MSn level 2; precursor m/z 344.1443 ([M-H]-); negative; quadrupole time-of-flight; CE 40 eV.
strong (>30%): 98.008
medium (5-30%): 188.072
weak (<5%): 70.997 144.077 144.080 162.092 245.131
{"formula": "C18H23N3O2S", "fragments": "188.072 C11H10NO2-; 144.080 C10H10N-; 98.008 C4H4NS-", "smiles": "c1c(C)cc(C(=O)NCC(=O)NC(C)(C)c2nc(C)cs2)cc1C"}
